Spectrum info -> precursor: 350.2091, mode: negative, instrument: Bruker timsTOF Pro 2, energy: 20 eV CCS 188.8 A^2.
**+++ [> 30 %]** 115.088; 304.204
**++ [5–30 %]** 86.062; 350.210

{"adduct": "[M+HCOO]-", "neutral_mass": "305.2103", "formula": "C17H27N3O2", "fragments": "304.204 C17H26N3O2-, 115.088 C5H11N2O-, 86.062 C4H8NO-", "smiles": "CC(NC(=O)NCC(C)(C)C(N)=O)C(C)(C)c1ccccc1"}
